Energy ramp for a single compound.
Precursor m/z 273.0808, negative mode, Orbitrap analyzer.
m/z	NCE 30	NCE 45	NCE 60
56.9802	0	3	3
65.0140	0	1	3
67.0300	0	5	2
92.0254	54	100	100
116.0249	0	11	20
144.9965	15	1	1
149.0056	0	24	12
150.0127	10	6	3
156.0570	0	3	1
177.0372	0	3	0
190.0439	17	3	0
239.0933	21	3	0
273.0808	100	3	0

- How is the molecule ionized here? [M-H]-
- Fragment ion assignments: 150.0127 C6H4N3S-
- Give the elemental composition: C13H14N4OS
- Report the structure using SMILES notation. C=CCN(C(=O)c1csc(-c2cnc[nH]2)n1)C1CC1
